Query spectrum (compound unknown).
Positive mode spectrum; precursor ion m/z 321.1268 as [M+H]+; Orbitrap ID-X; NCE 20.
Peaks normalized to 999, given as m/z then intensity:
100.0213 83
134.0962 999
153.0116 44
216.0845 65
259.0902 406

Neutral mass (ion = [M+H]+): 321.1268 - 1.0073 = 320.1195 Da.
5 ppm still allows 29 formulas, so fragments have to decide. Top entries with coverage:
C16H20N2O3S +0.2 ppm, 100%
C11H21ClN6OS +2.9 ppm, 96%
C13H21FN2O4S -3.4 ppm, 96%
C10H21N6O2PS +3.4 ppm, 100%
Coverage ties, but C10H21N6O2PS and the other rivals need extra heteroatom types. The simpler C16H20N2O3S is right (+0.2 ppm; RDBE 8).
With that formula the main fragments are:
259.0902 C14H15N2OS+, loss of C2H6O2
153.0116 C6H5N2OS+, loss of C10H16O2
134.0962 C9H12N+, loss of C7H9NO3S
100.0213 C4H6NS+, loss of C12H15NO3
Candidate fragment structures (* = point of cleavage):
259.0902 *C(CNC(=O)Nc1cccs1)c1ccc(C)cc1
153.0116 *CNC(=O)Nc1cccs1
134.0962 *NCC(*)c1ccc(C)cc1
100.0213 *Nc1cccs1
Formula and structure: C16H20N2O3S; Cc1ccc(C(CNC(=O)Nc2cccs2)OCCO)cc1
